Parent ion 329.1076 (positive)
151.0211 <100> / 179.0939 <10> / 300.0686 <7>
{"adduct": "[M]+", "formula": "C18H19NO3S", "smiles": "c1(C(=O)Nc2ccc3c(c2)OC(C)(CC)O3)ccccc1SC", "name": "N-(2-ethyl-2-methyl-1,3-benzodioxol-5-yl)-2-(methylsulfanyl)benzamide", "instrument": "Orbitrap ID-X", "collision_energy": "NCE 30%"}
